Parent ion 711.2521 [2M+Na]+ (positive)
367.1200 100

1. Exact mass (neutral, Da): 344.1307
2. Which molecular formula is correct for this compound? C17H20N4O2S
3. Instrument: Bruker timsTOF Pro 2
4. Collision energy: 20 eV
5. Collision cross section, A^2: 246.9
